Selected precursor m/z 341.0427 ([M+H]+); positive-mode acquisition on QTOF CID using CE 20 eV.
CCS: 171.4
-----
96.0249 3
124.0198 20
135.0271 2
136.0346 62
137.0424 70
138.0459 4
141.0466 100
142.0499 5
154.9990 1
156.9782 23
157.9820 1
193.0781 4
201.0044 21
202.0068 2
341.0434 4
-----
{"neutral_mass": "340.0352", "candidate_formulas": "C14H13FN2O3S2 (+0.8 ppm), C12H18FO4PS2 (-4.1 ppm), C9H14ClN4O6P (+4.3 ppm), C11H12ClF3N4OS (-5.4 ppm); 136 CHNOPSFCl formulas within 10 ppm", "formula": "C14H13FN2O3S2", "name": "5-fluoro-N-[(2S,4S)-2-methyl-1,1-dioxo-2H,3H,4H-1lambda6-thieno[2,3-b]thiopyran-4-yl]pyridine-2-carboxamide", "smiles": "CC1CC(NC(=O)c2ccc(F)cn2)c2ccsc2S1(=O)=O"}
